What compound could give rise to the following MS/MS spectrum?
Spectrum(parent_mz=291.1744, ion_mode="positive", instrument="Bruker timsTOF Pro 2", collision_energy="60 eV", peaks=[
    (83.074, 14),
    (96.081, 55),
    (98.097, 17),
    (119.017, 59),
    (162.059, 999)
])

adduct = [M+H]+
neutral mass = 290.1664
precursor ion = C13H27N2O3S+
fragments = 162.059 C6H12NO2S+, 119.017 C4H7O2S+, 96.081 C6H10N+
formula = C13H26N2O3S
rdbe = 2
groups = amide, tertiary amine
smiles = S1(=O)(=O)CCC(N(C)CC(=O)N(C(C)C)C(C)C)C1
